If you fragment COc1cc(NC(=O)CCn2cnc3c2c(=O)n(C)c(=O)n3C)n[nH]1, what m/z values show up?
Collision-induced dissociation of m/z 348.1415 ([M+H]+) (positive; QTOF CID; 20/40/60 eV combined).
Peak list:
81.045 41 C4H5N2+
108.056 25 C5H6N3+
109.040 26 C5H5N2O+
114.067 113 C4H8N3O+
123.056 99 C6H7N2O+
124.052 55 C5H6N3O+
136.051 20 C6H6N3O+
137.082 35 C6H9N4+
168.077 36 C7H10N3O2+
178.061 153 C8H8N3O2+
181.072 328 C7H9N4O2+
193.072 228 C8H9N4O2+
235.083 999 C10H11N4O3+
Collision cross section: 177.6
